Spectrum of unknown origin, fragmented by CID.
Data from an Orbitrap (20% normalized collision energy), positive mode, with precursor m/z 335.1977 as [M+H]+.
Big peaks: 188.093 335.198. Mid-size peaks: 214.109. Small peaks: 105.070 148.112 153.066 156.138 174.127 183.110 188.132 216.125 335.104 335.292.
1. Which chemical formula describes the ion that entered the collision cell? C19H23N6+
2. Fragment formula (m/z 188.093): C9H10N5+
3. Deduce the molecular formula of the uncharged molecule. C19H22N6
4. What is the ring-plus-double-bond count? 12
5. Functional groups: tertiary amine; benzene ring; piperazine; imidazole; pyrimidine
6. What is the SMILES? c1ccc(CCN2CCN(c3cc(-n4ccnc4)ncn3)CC2)cc1
